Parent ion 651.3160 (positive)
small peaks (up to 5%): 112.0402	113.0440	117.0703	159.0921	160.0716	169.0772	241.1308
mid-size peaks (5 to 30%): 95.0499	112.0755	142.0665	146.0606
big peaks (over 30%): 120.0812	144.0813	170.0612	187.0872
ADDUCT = [2M+H]+
FORMULA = C17H19N5O2
FRAGMENTS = 170.0612 C11H8NO+, 144.0813 C10H10N+, 120.0812 C8H10N+
SMILES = CC(NC(=O)C1=CCCC1)c1ccc(-n2cc(C(N)=O)nn2)cc1
INSTRUMENT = Bruker timsTOF Pro 2
COLLISION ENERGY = 60 eV
CCS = 253.7
